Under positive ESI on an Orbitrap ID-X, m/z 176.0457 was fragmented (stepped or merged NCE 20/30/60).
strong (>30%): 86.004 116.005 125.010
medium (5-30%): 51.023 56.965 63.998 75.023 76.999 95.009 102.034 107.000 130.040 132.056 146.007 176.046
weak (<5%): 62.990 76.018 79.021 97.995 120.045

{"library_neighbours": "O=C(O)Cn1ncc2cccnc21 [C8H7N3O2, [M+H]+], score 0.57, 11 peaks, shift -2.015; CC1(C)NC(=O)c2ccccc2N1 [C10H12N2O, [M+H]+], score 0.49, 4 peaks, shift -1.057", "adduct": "[M+H]+", "neutral_mass": "175.0382", "formula": "C8H5N3O2", "fragments": "132.056 C7H6N3+, 130.040 C7H4N3+", "smiles": "O=C(O)c1nnc2ccccc2n1"}
